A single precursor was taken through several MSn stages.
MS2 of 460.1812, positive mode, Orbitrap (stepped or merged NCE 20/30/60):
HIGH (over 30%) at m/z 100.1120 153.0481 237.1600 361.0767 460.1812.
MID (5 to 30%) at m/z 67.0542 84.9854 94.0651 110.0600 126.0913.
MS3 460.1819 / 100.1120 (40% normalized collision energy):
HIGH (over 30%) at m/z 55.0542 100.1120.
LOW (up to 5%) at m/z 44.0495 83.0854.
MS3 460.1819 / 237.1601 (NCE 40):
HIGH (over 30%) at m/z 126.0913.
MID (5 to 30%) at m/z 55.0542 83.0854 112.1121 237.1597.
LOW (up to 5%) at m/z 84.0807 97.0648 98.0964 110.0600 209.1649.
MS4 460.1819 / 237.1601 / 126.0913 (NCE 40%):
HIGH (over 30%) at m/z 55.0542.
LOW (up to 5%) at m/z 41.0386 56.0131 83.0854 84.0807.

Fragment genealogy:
C22H27FN5O3S+, minus C16H13FN4O3S gives C6H14N+
C22H27FN5O3S+, minus C9H6FN3OS gives C13H21N2O2+, minus C6H9NO gives C7H12NO+
adduct: [M+H]+
formula: C22H26FN5O3S
smiles: CC1CCN(C(=O)C2CCCN(C(=O)c3nnc(C(=O)Nc4ccc(F)cc4)s3)C2)CC1
